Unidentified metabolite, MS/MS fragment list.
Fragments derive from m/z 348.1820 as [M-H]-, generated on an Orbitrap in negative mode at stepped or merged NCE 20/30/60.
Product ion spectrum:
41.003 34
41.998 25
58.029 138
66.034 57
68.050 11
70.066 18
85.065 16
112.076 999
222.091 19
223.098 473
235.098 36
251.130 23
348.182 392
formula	C20H23N5O
smiles	Cc1ccc(-c2nc3cnccn3c2NCCC(=O)NCC2CC2)cc1
name	N-(CYCLOPROPYLMETHYL)-3-{[2-(4-METHYLPHENYL)IMIDAZO[1,2-A]PYRAZIN-3-YL]AMINO}PROPANAMIDE
